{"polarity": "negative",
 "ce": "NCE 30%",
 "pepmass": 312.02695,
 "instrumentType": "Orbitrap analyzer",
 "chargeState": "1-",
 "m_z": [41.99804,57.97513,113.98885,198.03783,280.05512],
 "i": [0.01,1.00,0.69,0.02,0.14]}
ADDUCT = [M-H]-
NEUTRAL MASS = 313.0344
CANDIDATE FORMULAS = C15H11N3OS2 (-0.4 ppm), C20H5F2NO (+1.0 ppm), C9H14Cl2FN5S (+3.6 ppm), C10H11F4N3S2 (+3.8 ppm); 35 CHNOPSFCl formulas within 5 ppm
FORMULA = C15H11N3OS2
FRAGMENTS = 280.05512 C15H10N3OS-; 113.98885 C3H2N2OS-
SMILES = S=c1[nH]nc(CN2c3ccccc3Sc3ccccc32)o1
NAME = 5-(10H-phenothiazin-10-ylmethyl)-1,3,4-oxadiazole-2(3H)-thione
